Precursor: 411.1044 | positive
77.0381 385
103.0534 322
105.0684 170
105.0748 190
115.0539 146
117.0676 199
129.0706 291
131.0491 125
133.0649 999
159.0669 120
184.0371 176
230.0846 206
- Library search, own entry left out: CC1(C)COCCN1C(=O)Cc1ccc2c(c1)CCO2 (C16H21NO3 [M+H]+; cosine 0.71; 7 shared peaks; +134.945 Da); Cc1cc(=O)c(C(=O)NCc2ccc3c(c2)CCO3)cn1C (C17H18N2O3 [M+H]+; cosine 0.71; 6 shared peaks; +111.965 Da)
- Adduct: [M+Na]+
- Possible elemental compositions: C16H24F4O2S2 (-0.5 ppm), C19H15F3N4O2 (+1.2 ppm), C15H24Cl2F6 (-1.9 ppm), C13H20N6O6S (-3.4 ppm), C15H21ClF4N2O3 (-6.5 ppm); 158 CHNOPSFCl formulas within 10 ppm
- Elemental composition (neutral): C19H15F3N4O2
- Which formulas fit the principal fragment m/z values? 184.0371 C9H7NNaO2+; 133.0649 C9H9O+; 115.0539 C9H7+; 103.0534 C8H7+; 77.0381 C6H5+
- SMILES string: O=C(NC1CCOc2ccccc21)c1cn(-c2ccccc2C(F)(F)F)nn1
- Molecule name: N-(3,4-dihydro-2H-1-benzopyran-4-yl)-1-[2-(trifluoromethyl)phenyl]-1H-1,2,3-triazole-4-carboxamide
- Which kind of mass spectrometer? Bruker timsTOF Pro 2
- Energy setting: 60 eV
- CCS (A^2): 202.2
